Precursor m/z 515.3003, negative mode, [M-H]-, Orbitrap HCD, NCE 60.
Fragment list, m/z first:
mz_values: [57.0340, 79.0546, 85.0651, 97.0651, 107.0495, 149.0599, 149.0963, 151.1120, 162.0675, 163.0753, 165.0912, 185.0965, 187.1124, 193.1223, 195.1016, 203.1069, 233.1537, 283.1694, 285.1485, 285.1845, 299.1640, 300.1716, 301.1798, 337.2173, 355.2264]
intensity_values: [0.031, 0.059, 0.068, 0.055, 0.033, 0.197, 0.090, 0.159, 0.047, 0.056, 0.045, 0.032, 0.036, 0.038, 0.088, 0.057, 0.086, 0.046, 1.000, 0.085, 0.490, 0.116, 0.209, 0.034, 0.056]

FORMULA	C30H44O7
SMILES	CC(CC(=O)CC(C)C1CC(O)C2(C)C3=C(C(=O)CC12C)C1(C)CCC(=O)C(C)(C)C1CC3O)C(=O)O
NAME	Ganoderic acid A
